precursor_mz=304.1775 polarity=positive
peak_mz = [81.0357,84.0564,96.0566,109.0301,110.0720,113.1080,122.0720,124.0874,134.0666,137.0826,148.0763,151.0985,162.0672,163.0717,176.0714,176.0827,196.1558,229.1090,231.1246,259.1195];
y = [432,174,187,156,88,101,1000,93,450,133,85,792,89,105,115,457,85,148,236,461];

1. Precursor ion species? [M+H]+
2. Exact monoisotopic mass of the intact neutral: 303.1695
3. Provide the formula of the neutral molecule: C15H21N5O2
4. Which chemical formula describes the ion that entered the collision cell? C15H22N5O2+
5. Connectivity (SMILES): n1nc(C)n2c1CN(C(=O)Cc1ccoc1)C(CN(C)C)C2
6. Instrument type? Bruker timsTOF Pro 2
7. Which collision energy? 40 eV
8. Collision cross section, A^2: 172.0
